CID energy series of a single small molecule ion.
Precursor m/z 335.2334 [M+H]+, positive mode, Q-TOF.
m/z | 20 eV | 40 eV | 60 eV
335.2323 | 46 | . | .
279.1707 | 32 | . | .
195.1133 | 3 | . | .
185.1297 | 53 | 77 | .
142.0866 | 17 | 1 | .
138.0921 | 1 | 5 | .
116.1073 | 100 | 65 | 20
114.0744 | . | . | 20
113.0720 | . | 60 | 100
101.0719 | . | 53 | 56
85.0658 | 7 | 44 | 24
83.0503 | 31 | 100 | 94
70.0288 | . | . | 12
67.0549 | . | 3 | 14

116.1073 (C6H14NO+) rules the low-energy spectrum, and 113.0720 (C5H9N2O+) rules the high-energy one.
{"fragments": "279.1707 C15H23N2O3+, 185.1297 C9H17N2O2+, 142.0866 C7H12NO2+, 116.1073 C6H14NO+, 113.0720 C5H9N2O+, 101.0719 C4H9N2O+, 85.0658 C5H9O+, 83.0503 C5H7O+", "formula": "C19H30N2O3", "smiles": "c1ccc(OCCNC(=O)N(C)C2CCOCC2)c(C(C)(C)C)c1"}
